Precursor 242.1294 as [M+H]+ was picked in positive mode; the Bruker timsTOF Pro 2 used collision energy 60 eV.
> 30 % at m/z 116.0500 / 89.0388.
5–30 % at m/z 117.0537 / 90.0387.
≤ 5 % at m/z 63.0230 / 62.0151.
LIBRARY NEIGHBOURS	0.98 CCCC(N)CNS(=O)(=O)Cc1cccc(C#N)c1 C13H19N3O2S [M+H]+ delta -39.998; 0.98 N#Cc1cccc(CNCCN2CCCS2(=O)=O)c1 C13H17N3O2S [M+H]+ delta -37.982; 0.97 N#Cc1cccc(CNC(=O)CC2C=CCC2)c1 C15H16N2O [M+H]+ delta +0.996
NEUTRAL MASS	241.1215
CANDIDATE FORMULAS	C11H16FN3O2 (-2.2 ppm), C14H15N3O (+2.5 ppm), C6H19N5O3S (+5.2 ppm); 11 CHNOPSFCl formulas within 10 ppm
FORMULA	C14H15N3O
PRECURSOR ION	C14H16N3O+
FRAGMENTS	116.0500 C8H6N+; 89.0388 C7H5+
SMILES	Cc1cc(CN(C)Cc2ccccc2C#N)no1
